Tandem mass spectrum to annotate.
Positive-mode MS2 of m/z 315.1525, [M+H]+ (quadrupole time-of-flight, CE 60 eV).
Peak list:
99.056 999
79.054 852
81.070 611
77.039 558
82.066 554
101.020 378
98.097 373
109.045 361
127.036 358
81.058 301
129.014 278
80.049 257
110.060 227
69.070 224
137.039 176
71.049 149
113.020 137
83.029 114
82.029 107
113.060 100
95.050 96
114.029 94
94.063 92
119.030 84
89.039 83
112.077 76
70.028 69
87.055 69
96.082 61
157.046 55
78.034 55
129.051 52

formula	C15H20F2N2O3
smiles	CC(C)(O)C1CN(C(=O)NCCOc2ccc(F)cc2F)C1
